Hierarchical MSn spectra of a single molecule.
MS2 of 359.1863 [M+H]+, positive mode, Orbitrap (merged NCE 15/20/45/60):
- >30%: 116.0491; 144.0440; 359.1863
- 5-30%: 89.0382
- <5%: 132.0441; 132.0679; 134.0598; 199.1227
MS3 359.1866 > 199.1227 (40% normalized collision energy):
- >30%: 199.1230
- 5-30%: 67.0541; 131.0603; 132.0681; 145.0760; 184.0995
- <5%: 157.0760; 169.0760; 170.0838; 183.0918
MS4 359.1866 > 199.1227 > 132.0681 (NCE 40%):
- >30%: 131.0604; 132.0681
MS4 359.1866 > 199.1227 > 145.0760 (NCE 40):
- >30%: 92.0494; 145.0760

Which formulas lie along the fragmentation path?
C22H23N4O+ -(C9H8N2O)-> C13H15N2+ -(C5H7)-> C8H8N2+
C22H23N4O+ -(C9H8N2O)-> C13H15N2+ -(C4H6)-> C9H9N2+
1. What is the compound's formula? C22H22N4O
2. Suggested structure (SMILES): Cc1cc(C#N)ccc1C(=O)N1CCC(Cc2nc3ccccc3[nH]2)CC1
